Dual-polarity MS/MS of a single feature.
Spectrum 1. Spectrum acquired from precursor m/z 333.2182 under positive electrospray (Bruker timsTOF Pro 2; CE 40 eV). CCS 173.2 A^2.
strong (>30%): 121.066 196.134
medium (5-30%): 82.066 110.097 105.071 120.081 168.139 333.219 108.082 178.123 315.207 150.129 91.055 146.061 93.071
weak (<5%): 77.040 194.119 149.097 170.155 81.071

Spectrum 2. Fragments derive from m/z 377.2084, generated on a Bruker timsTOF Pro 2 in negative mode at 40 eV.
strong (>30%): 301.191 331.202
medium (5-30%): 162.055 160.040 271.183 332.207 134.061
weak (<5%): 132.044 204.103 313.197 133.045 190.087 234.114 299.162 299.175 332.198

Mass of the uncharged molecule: 332.2109 from 333.2182 as [M+H]+; 332.2102 from 377.2084 as [M+HCOO]-.
{"formula": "C19H28N2O3", "fragments": "from the [M+H]+ precursor, 196.134 C11H18NO2+, 121.066 C8H9O+, 110.097 C7H12N+, 105.071 C8H9+, 82.066 C5H8N+", "smiles": "O=C(NCc1cccc(CO)c1)C1CCOC1CC1CCNCC1"}
